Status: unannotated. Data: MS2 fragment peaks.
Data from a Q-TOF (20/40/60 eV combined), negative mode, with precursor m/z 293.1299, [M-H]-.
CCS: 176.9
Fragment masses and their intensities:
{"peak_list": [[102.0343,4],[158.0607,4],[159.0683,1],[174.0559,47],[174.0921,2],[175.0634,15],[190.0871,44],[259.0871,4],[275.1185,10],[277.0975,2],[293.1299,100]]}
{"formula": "C18H18N2O2", "smiles": "CC(C)(C)c1ccc(O)c(NC(=O)c2ccc(C#N)cc2)c1"}
